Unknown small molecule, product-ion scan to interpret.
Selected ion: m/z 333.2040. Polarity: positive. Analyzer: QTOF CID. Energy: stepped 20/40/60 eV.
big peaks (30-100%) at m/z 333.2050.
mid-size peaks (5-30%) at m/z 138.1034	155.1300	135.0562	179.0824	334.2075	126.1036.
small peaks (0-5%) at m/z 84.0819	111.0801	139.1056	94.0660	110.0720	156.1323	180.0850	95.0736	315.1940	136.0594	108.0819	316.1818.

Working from [M+H]+: M = 333.2040 - 1.0073 = 332.1967 Da.
formula_candidates=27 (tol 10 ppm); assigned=C16H24N6O2; error=+2.0 ppm; rdbe=8
Going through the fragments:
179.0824 C9H11N2O2+, loss of C7H14N4
155.1300 C7H15N4+, loss of C9H10N2O2
138.1034 C7H12N3+, loss of C9H13N3O2
135.0562 C7H7N2O+, loss of C9H18N4O
126.1036 C6H12N3+, loss of C10H13N3O2
Rough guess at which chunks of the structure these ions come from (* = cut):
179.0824 *C(=O)c1n[nH]c2c1CC(C)OC2C
155.1300 *NCc1nnc(C(C)C)n1C
138.1034 *Cc1nnc(C(C)C)n1C
126.1036 *c1nnc(C(C)C)n1C
Identified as CC1Cc2c(C(=O)NCc3nnc(C(C)C)n3C)n[nH]c2C(C)O1 (molecular formula C16H24N6O2).
